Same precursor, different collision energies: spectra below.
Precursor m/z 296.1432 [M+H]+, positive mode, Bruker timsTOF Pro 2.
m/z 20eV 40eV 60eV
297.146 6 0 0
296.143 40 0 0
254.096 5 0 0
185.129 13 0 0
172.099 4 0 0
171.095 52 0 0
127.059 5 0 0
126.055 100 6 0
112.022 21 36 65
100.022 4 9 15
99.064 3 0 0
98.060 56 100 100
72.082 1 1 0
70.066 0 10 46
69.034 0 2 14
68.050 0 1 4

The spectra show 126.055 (C6H8NO2+) as the strongest signal at low energy, with 98.060 (C5H8NO+) taking its place at high energy.
MolecularFormula: C14H21N3O2S
Predicted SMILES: C(C(=O)N(CCc1nccs1)C(C)C)N1CCCC1=O
